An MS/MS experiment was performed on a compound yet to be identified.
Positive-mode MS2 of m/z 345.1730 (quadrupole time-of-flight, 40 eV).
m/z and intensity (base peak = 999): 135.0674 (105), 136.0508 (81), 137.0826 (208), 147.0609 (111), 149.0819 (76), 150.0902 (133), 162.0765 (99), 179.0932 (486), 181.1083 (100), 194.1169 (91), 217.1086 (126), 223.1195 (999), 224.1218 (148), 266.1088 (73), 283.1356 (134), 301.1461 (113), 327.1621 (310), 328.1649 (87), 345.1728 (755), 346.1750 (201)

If [M+H]+ is correct, the neutral compound is 345.1730 - 1.0073 = 344.1657 Da.
Within 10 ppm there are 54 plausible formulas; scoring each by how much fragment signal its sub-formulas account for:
C15H22F2N4O3 -0.8 ppm, 84%
C18H21FN4O2 +2.5 ppm, 87%
C10H20N10O4 -3.4 ppm, 72%
C15H25FN4O2S -7.3 ppm, 75%
C18H21FN4O2 explains the most fragment signal, so it is taken as the formula (+2.5 ppm, 10 rings plus double bonds).
Identify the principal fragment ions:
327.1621 C18H20FN4O+, loss of water (H2O)
283.1356 C16H16FN4+, loss of C2H6O2
223.1195 C10H15N4O2+, loss of C8H7F
179.0932 C8H11N4O+, loss of C10H11FO
137.0826 C6H9N4+, loss of C12H13FO2
Substructures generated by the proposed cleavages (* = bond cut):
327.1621 *C1CC(c2cccc(F)c2)N(c2ccnc(N3CCOCC3)n2)C1
223.1195 *C(O)CN(*)c1ccnc(N2CCOCC2)n1
179.0932 *N(*)c1ccnc(N2CCOCC2)n1
Hit: 5-(3-fluorophenyl)-1-[2-(morpholin-4-yl)pyrimidin-4-yl]pyrrolidin-3-ol, C18H21FN4O2, C1(c2cccc(F)c2)CC(O)CN1c1ccnc(N2CCOCC2)n1
